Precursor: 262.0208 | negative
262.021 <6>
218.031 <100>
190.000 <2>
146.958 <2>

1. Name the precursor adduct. [M-H]-
2. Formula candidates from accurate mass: C9H13NO4S2 (-2.0 ppm), C9H5N5O5 (-3.8 ppm), C8H11FN3O2PS (-4.9 ppm); 17 CHNOPSFCl formulas within 5 ppm
3. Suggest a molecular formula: C9H13NO4S2
4. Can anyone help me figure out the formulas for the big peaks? 218.031 C8H12NO2S2-
5. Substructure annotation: carboxylic acid, sulfonamide, thiophene
6. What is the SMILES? O=C(O)c1cc(S(=O)(=O)N(CC)CC)cs1
7. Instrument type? Orbitrap ID-X
8. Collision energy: NCE 15
